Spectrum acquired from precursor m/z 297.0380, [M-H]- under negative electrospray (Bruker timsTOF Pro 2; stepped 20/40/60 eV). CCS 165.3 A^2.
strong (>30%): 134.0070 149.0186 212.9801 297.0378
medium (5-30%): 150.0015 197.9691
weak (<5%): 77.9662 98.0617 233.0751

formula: C12H14N2O3S2
precursor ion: C12H13N2O3S2-
fragments: 212.9801 C7H5N2O2S2-, 197.9691 C7H4NO2S2-, 134.0070 C7H4NS-, 77.9662 NO2S-
groups: alcohol, sulfonamide, pyridine, thiophene
smiles: O=S(=O)(NC1CCCC1O)c1cnc2ccsc2c1
